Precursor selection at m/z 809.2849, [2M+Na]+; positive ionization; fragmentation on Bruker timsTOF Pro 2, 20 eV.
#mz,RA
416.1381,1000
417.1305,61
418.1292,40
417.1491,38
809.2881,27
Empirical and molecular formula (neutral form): C17H23N5O4S.
